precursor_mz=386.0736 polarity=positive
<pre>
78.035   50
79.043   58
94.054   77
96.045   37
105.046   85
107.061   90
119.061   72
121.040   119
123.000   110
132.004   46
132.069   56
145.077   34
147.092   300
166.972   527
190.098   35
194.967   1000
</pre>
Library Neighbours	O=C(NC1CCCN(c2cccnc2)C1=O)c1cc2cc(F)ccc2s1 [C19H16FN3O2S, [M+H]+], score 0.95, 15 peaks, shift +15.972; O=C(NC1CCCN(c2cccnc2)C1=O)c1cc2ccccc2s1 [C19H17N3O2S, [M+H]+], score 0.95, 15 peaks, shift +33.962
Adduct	[M+H]+
Formula	C19H16ClN3O2S
Fragments	194.967 C9H4ClOS+; 166.972 C8H4ClS+; 147.092 C9H11N2+
Smiles	s1c(C(=O)NC2CCCN(c3cccnc3)C2=O)c(Cl)c2ccccc12
Instrument	Bruker timsTOF Pro 2
Collision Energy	60 eV
Ccs	194.1
